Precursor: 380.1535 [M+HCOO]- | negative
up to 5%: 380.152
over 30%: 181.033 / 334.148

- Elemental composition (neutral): C18H25NO3S
- formula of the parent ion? C19H26NO5S-
- Annotated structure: CC1CCC(NC(=O)C2CCS(=O)(=O)c3ccccc32)CC1C
- MS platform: Bruker timsTOF Pro 2
- Which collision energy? 20 eV
- Collision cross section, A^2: 192.6
